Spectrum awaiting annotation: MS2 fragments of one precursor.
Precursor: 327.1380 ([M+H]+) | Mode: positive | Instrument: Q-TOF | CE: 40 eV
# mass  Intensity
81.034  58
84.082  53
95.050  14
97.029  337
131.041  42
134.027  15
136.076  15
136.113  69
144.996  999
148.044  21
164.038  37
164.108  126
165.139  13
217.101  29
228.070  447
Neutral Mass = 326.1300
Precursor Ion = C15H23N2O4S+
Fragments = 228.070 C10H14NO3S+, 164.108 C10H14NO+, 144.996 C5H5O3S+, 136.113 C9H14N+, 81.034 C5H5O+
Diagnostic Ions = 84.082 = tetrahydropyridinium (piperidine type)
Formula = C15H22N2O4S
Rdbe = 6
Groups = amide, sulfonamide, piperidine, pyrrolidine, furan
Smiles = c1(S(=O)(=O)N2CCCCC2C(=O)N2CCCC2)ccc(C)o1
Name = 1-[(5-methylfuran-2-yl)sulfonyl]-2-(pyrrolidine-1-carbonyl)piperidine
